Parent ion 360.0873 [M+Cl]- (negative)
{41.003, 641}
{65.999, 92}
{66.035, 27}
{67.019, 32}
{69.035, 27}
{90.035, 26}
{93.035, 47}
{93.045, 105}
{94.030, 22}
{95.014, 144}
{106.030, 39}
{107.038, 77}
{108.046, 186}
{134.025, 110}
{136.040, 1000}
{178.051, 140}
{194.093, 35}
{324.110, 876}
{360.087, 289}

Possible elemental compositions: C16H15N5O3 (+1.3 ppm), C11H18F3N5OS (-1.6 ppm), C12H20FNO8 (+1.9 ppm), C12H19F3N3O2P (+3.7 ppm), C15H20ClN3O3 (-4.4 ppm); 22 CHNOPSFCl formulas within 5 ppm. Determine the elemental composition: C16H15N5O3. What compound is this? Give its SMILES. c1nc2cnccn2c1NCCC(=O)Nc1ccc2c(c1)OCO2. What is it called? N-(2H-1,3-BENZODIOXOL-5-YL)-3-({IMIDAZO[1,2-A]PYRAZIN-3-YL}AMINO)PROPANAMIDE. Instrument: Orbitrap ID-X, MSn scans merged into one pseudo-MS2. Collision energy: stepped or merged NCE 15/20/40/60.
